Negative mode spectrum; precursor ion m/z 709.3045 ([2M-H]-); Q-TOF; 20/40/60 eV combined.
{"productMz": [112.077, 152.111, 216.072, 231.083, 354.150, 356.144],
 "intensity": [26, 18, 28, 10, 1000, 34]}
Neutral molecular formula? C16H25N3O4S
Number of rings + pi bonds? 6
Deduced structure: CC(C)c1cc(CNS(=O)(=O)C2CN(C(=O)C3CCCC3)C2)on1
